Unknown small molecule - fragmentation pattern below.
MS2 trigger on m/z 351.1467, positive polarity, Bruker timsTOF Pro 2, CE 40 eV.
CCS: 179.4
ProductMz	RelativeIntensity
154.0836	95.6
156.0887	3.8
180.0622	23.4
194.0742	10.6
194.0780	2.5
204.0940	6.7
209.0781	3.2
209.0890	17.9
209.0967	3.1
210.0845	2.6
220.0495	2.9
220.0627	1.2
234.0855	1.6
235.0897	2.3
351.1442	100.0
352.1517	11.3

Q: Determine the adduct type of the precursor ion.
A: [M+Na]+
Q: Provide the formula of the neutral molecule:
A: C14H24N4O3S
Q: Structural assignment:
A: CC(C)(C)c1nnc(CNC(=O)NCC2CCC(CO)O2)s1
